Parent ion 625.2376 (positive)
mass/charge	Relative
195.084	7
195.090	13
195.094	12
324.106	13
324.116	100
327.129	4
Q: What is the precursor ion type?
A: [2M+Na]+
Q: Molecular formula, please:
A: C16H19N3OS
Q: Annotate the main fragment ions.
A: 195.090 C11H12N2Na+
Q: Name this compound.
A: N-cyclopropyl-2-{[1-(3,5-dimethylphenyl)-1H-imidazol-2-yl]sulfanyl}acetamide
Q: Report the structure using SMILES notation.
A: Cc1cc(C)cc(-n2ccnc2SCC(=O)NC2CC2)c1
Q: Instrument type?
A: Bruker timsTOF Pro 2
Q: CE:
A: 40 eV
Q: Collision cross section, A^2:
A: 263.1
